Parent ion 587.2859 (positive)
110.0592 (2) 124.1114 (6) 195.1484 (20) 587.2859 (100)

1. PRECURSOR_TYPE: [M+H]+
2. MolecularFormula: C33H38N4O6
3. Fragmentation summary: 195.1484 C11H19N2O+, 124.1114 C8H14N+
4. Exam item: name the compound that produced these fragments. irinotecan
5. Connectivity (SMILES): c12cc(OC(=O)N3CCC(N4CCCCC4)CC3)ccc1nc1c(c2CC)Cn2c-1cc1c(c2=O)COC(=O)C1(O)CC
6. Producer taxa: Taiwanofungus camphoratus, Glycyrrhiza glabra
7. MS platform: Orbitrap ID-X
8. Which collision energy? NCE 20
